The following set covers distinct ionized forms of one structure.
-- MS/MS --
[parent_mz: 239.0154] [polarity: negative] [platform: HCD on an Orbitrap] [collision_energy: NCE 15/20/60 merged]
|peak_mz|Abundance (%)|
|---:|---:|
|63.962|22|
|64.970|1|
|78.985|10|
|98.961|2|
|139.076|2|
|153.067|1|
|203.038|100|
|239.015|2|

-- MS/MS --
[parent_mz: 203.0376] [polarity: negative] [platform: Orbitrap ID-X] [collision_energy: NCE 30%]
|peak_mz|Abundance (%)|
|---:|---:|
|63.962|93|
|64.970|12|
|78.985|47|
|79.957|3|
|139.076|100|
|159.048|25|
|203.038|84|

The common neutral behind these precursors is 204.0460 from 239.0154 as [M+Cl]-, 204.0449 from 203.0376 as [M-H]-.
FORMULA: C8H12O4S
FRAGMENTS: from the [M-H]- precursor, 159.048 C7H11O2S-, 139.076 C8H11O2-, 78.985 CH3O2S-, 64.970 HO2S-, 63.962 O2S-
SMILES: O=S1(=O)CCC2(C(=O)O)CCC1C2
